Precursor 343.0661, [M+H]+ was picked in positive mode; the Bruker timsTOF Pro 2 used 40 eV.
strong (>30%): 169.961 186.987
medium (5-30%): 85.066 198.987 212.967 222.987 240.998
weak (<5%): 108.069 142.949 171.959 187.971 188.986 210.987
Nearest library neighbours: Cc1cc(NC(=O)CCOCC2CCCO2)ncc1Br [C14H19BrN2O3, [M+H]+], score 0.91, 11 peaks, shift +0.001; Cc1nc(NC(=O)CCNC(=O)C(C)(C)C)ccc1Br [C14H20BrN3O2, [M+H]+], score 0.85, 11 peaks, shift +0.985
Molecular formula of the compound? C14H19BrN2O3
Degree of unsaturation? 6
Functional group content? amide, pyridine, aryl bromide
Suggested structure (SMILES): Cc1nc(NC(=O)CCOCC2CCCO2)ccc1Br
